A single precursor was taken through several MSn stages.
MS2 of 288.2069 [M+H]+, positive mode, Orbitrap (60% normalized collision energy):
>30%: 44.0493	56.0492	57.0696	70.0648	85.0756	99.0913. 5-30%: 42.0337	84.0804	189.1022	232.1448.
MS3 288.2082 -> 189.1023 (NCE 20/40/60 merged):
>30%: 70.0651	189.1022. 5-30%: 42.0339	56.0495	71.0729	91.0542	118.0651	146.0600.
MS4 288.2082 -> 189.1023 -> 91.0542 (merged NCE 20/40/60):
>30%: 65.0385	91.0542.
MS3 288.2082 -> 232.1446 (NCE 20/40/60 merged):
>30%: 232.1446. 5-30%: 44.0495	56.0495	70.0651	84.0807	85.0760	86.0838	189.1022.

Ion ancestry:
C17H26N3O+ -(C6H13N)-> C11H13N2O+ -(C4H6N2O)-> C7H7+
C17H26N3O+ -(C4H8)-> C13H18N3O+
Write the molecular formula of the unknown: C17H25N3O. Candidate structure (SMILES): CC(C)CN1CCN(CCOc2cccc(C#N)c2)CC1.
